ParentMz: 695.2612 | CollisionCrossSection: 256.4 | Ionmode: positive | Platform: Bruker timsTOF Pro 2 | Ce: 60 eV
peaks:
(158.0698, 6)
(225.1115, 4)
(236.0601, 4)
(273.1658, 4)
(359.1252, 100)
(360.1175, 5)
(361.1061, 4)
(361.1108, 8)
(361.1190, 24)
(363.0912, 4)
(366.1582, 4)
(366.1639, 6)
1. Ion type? [2M+Na]+
2. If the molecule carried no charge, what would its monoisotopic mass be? 336.1353
3. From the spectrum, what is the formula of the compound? C16H21ClN4O2
4. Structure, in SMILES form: CCC(NC(=O)c1cc(Cl)ccc1-n1cncn1)C(O)C(C)C
